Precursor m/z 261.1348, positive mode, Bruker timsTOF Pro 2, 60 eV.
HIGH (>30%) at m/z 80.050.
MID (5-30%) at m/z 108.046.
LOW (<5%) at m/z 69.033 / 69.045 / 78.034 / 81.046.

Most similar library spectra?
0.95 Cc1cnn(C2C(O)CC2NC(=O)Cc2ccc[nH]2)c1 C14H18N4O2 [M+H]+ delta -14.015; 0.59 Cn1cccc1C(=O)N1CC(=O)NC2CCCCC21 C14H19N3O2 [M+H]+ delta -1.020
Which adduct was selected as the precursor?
[M+H]+
So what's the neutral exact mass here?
260.1273
Formulas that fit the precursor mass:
C13H16N4O2 (+0.8 ppm), C8H19F3N4S (-2.8 ppm), C11H21N2O3P (-5.6 ppm), C12H20O6 (+5.9 ppm), C12H21ClN2O2 (-6.3 ppm); 11 CHNOPSFCl formulas within 10 ppm
Q: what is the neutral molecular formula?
C13H16N4O2
Assign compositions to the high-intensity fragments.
108.046 C6H6NO+; 80.050 C5H6N+
Q: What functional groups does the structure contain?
amide; alcohol; pyrazole
Which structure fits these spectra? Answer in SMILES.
O=C(Cc1ccc[nH]1)NC1CC(O)C1n1cccn1
